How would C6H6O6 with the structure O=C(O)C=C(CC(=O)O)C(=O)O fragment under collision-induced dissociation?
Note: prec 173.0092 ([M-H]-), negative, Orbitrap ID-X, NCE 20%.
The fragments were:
[85.0290,100];[111.0083,8];
[129.0188,19]
